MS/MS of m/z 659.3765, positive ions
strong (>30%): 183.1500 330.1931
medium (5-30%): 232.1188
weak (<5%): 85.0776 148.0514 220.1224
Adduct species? [2M+H]+. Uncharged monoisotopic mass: 329.1852. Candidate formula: C17H23N5O2. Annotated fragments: 330.1931 C17H24N5O2+; 232.1188 C11H14N5O+; 183.1500 C10H19N2O+. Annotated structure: c1ccc(-c2noc(CN3CCNCCC34CCOCC4)n2)nc1. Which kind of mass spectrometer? Bruker timsTOF Pro 2. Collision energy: 40 eV. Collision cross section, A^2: 247.3.
